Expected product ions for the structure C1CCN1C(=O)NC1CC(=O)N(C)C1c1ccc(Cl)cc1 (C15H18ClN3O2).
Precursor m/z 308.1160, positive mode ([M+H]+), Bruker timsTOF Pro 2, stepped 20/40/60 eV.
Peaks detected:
mz = [84.0447, 101.0715, 115.0549, 116.0625, 173.0842, 208.0532, 308.1166]
intensity = [10, 37, 18, 19, 15, 100, 12]
assignment = ["C4H6NO+", "C4H9N2O+", "C9H7+", "C9H8+", "", "C11H11ClNO+", "C15H19ClN3O2+"]
CCS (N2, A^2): 175.0
